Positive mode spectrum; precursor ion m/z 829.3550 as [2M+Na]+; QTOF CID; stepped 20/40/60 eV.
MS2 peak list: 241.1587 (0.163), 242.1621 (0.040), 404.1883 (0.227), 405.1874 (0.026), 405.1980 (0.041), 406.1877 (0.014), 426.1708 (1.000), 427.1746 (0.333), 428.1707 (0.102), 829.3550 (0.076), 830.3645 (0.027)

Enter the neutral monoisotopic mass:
403.1817
Elemental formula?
C22H29NO4S
Which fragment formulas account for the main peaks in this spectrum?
426.1708 C22H29NNaO4S+; 241.1587 C17H21O+
How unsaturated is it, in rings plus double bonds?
9
Connectivity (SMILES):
COc1ccc(C23CC4CC(CC(C(=O)NC5CCS(=O)(=O)C5)(C4)C2)C3)cc1
